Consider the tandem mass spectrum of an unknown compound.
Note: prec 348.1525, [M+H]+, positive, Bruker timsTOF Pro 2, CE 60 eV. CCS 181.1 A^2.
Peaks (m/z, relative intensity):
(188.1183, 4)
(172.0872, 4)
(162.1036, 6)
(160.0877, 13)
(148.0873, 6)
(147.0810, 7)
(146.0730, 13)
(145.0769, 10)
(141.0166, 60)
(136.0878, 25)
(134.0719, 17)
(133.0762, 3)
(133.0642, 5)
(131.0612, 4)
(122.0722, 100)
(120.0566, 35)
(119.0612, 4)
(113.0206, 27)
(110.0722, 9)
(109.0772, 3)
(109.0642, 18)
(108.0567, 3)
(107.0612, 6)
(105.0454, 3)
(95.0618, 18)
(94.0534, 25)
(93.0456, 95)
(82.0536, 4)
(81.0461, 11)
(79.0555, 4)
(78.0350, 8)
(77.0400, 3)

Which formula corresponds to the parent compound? C18H19F2N3O2. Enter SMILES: O=C(Nc1cccnc1N1CCC(CO)CC1)c1cc(F)ccc1F.
